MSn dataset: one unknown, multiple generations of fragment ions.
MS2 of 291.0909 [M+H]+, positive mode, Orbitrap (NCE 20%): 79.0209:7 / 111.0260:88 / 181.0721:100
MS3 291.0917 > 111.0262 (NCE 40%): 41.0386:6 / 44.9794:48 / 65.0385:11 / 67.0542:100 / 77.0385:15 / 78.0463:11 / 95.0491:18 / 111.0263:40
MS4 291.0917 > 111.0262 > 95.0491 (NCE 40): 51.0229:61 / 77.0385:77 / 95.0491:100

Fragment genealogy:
C13H15N4O2S+ -(C7H8N4O2)-> C6H7S+
State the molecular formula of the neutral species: C13H14N4O2S
Q: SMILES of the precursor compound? CC(Nc1c(C#N)c(=O)n(C)c(=O)n1C)c1ccsc1
